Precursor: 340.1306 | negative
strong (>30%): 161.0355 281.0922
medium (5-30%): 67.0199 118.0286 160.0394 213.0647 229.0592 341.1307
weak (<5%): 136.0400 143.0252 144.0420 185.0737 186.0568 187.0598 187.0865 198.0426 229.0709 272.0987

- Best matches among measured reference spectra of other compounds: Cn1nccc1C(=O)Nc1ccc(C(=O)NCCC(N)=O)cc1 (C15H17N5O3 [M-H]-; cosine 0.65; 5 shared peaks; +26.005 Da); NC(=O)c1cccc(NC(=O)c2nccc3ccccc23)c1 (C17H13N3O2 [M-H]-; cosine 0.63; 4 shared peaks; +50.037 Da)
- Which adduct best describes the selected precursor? [M-H]-
- Formula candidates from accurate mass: C18H19N3O4 (+0.9 ppm), C10H23N5O6S (+2.8 ppm), C13H25FNO6P (-7.3 ppm), C10H20FN5O7 (+9.4 ppm); 57 CHNOPSFCl formulas within 10 ppm
- Molecular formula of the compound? C18H19N3O4
- Peak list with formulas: 281.0922 C16H13N2O3-, 229.0592 C12H9N2O3-, 213.0647 C12H9N2O2-, 186.0568 C11H8NO2-, 161.0355 C8H5N2O2-, 136.0400 C7H6NO2-, 118.0286 C7H4NO-, 67.0199 C4H3O-
- Please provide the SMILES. NC(=O)CC(NC(=O)c1cccc(NC(=O)c2ccco2)c1)C1CC1
- Instrument: Bruker timsTOF Pro 2
- Which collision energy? 40 eV
- CCS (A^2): 181.8
